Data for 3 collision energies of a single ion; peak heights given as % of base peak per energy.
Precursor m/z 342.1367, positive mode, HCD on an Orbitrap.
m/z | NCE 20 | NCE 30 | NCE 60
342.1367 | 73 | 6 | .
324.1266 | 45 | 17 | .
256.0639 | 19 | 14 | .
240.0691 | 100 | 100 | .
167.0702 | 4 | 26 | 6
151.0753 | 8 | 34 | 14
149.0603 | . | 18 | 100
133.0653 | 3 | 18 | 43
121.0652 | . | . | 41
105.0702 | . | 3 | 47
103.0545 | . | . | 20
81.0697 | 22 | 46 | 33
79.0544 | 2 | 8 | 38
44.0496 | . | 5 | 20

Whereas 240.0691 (C11H14NO3S+) is the most intense fragment under gentle conditions, 149.0603 (C9H9O2+) prevails under harsh ones.
1. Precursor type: [M+H]+
2. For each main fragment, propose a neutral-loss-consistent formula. 324.1266 C16H22NO4S+; 256.0639 C11H14NO4S+; 240.0691 C11H14NO3S+; 151.0753 C9H11O2+; 149.0603 C9H9O2+; 133.0653 C9H9O+; 121.0652 C8H9O+; 105.0702 C8H9+
3. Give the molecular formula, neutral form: C16H23NO5S
4. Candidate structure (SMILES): Cc1cc(C(=O)O)cc(S(=O)(=O)N(C)CC2CCCOC2)c1C
